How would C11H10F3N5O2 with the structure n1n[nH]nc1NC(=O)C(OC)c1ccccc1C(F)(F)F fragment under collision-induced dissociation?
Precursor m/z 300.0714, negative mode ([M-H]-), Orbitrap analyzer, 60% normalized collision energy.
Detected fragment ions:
• 41.998 — 69.1,
• 42.009 — 100.0,
• 68.001 — 32.1,
• 110.010 — 45.0
